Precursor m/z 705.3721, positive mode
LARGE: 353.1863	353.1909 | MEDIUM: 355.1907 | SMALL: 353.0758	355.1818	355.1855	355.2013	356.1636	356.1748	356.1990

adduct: [2M+H]+
formula: C18H28N2O3S
rdbe: 6
instrument: Bruker timsTOF Pro 2
collision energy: 20 eV
ccs: 277.3
